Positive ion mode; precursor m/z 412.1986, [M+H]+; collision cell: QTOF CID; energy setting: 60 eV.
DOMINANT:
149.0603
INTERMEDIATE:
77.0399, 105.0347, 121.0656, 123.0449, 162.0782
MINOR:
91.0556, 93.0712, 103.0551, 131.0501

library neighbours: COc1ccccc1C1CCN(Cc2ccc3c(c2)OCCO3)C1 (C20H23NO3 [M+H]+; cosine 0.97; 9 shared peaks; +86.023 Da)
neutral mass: 411.1907
formula: C21H25N5O4
smiles: CN(Cc1ccc2c(c1)OCCO2)c1ncnc2c1ncn2C1CC(CO)(CO)C1
